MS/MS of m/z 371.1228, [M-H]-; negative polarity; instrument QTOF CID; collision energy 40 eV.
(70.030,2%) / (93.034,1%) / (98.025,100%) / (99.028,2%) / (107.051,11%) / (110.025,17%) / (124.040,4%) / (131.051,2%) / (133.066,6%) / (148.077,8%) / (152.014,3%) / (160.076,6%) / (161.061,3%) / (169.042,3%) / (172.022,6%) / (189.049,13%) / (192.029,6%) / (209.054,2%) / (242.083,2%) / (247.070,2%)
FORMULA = C17H19F3N2O4
PRECURSOR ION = C17H18F3N2O4-
RDBE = 8
SMILES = O=C(NC1(CO)COc2ccccc2C1)C1CC(=O)N(CC(F)(F)F)C1
